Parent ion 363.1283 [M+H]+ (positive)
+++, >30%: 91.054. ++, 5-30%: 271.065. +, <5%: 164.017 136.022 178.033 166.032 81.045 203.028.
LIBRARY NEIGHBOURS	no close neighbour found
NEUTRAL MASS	362.1201
CANDIDATE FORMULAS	C20H18N4OS (+2.5 ppm), C13H22ClF3N2O4 (-2.8 ppm), C10H24FN4O5PS (+5.8 ppm), C17H24F2O2S2 (+6.8 ppm), C10H13F3N10O2 (+9.7 ppm); 105 CHNOPSFCl formulas within 10 ppm
FORMULA	C20H18N4OS
NEUTRAL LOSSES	C7H8 (toluene) to 271.065
SMILES	c12nc(Cc3nccn3Cc3ccccc3)[nH]c(=O)c1c1c(s2)CCC1
INSTRUMENT	Bruker timsTOF Pro 2
COLLISION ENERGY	60 eV
CCS	190.4
